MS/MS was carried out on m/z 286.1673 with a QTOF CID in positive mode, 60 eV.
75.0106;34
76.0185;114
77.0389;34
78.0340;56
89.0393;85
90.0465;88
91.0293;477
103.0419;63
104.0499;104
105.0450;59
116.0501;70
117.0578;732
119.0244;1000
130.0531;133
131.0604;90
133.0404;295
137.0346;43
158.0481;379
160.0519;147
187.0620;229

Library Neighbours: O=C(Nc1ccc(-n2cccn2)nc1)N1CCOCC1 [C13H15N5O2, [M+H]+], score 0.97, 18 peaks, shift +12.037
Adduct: [M+H]+
Candidate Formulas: C15H19N5O (+3.7 ppm), C11H25ClFN3O2 (-6.7 ppm), C10H19F4N5 (+8.3 ppm), C14H23NO5 (+8.4 ppm); 14 CHNOPSFCl formulas within 10 ppm
Formula: C15H19N5O
Groups: urea, pyridine, piperidine, pyrazole
Smiles: CC1CCN(C(=O)Nc2ccc(-n3cccn3)nc2)CC1
Name: 4-methyl-N-[6-(1H-pyrazol-1-yl)pyridin-3-yl]piperidine-1-carboxamide
